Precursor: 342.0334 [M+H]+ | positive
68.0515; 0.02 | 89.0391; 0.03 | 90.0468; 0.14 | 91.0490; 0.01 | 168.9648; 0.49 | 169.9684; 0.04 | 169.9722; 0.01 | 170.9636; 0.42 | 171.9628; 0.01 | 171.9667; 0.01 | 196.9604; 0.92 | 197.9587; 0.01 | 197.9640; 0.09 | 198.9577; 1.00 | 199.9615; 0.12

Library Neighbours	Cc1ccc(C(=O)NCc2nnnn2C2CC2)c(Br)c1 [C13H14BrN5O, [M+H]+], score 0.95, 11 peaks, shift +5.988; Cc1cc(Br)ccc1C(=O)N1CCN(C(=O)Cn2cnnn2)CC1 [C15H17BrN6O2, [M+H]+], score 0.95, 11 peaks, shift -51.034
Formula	C14H16BrNO4
Rdbe	7
Name	methyl (2S,4R)-1-(4-bromo-2-methylbenzoyl)-4-hydroxypyrrolidine-2-carboxylate
Smiles	COC(=O)C1CC(O)CN1C(=O)c1ccc(Br)cc1C
Instrument	Bruker timsTOF Pro 2
Collision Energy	40 eV
Ccs	166.6
